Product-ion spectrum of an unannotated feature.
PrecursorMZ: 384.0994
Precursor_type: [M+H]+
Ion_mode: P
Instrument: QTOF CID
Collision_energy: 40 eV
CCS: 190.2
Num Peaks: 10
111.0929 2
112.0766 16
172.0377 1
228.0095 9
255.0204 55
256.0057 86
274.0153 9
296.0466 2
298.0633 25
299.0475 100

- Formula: C17H16F3N3O2S
- Any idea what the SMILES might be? CC1(C)C(=O)NCCN1C(=O)c1csc(-c2cccc(C(F)(F)F)c2)n1
